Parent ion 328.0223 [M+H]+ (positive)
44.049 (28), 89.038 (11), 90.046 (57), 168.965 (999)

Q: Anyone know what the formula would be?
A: C11H14BrN5S
Q: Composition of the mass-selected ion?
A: C11H15BrN5S+
Q: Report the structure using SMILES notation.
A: Cn1nnnc1SCCNCc1ccc(Br)cc1
Q: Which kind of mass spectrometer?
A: Orbitrap ID-X
Q: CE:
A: 60% (normalized)
